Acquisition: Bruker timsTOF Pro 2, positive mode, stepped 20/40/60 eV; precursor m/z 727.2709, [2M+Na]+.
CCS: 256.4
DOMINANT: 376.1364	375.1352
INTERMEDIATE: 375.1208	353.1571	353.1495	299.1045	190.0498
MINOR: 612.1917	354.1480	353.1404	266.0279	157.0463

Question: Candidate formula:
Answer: C20H20N2O4
Question: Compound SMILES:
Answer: O=C(Nc1ccccc1OCC1CC1)c1cccc(N2CCOC2=O)c1
Question: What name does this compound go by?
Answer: N-[2-(cyclopropylmethoxy)phenyl]-3-(2-oxo-1,3-oxazolidin-3-yl)benzamide
